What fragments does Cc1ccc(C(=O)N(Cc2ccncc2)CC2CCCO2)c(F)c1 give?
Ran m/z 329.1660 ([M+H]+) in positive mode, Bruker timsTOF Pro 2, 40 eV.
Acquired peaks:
{80.050[21] 93.058[15] 94.066[8] [C6H8N+] 107.061[59] 121.077[87] 137.041[58] [C8H6FO+] 192.127[100] 243.094[8] [C14H12FN2O+]}
CCS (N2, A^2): 181.5
